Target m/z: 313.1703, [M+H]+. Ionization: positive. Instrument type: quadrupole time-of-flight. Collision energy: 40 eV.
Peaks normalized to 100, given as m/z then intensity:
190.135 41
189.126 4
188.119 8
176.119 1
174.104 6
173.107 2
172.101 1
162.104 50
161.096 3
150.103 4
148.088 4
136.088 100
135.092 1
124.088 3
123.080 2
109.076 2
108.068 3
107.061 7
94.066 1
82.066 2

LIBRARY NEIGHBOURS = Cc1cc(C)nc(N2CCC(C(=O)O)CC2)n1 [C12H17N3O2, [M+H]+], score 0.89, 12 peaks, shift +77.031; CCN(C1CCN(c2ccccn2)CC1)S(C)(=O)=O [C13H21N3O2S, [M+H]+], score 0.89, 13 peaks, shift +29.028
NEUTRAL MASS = 312.1620
CANDIDATE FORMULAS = C9H19F3N8O (-1.2 ppm), C14H24N4O2S (+3.3 ppm), C13H26ClFN2O3 (+4.6 ppm), C13H28O6S (+7.6 ppm), C17H26FO2P (-7.8 ppm); 29 CHNOPSFCl formulas within 10 ppm
FORMULA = C14H24N4O2S
FRAGMENTS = 190.135 C11H16N3+; 188.119 C11H14N3+; 174.104 C10H12N3+; 162.104 C9H12N3+; 150.103 C8H12N3+; 148.088 C8H10N3+; 136.088 C7H10N3+; 107.061 C6H7N2+
SMILES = CCS(=O)(=O)N(C)C1CCN(c2nc(C)cc(C)n2)CC1
NAME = N-[1-(4,6-dimethylpyrimidin-2-yl)piperidin-4-yl]-N-methylethane-1-sulfonamide
